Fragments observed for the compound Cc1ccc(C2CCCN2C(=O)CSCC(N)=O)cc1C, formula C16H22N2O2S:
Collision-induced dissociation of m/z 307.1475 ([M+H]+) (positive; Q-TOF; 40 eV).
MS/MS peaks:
159.117 999 C12H15+
119.086 405 C9H11+
171.118 384
144.094 341 C11H12+
156.094 268 C12H12+
131.086 209 C10H11+
157.100 134 C12H13+
143.085 106 C11H11+
117.070 103 C9H9+
105.070 98 C8H9+
104.017 95 C3H6NOS+
129.070 90 C10H9+
174.128 72 C12H16N+
128.053 62 C6H10NS+
156.048 53 C7H10NOS+
130.077 46 C10H10+
CCS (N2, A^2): 173.4
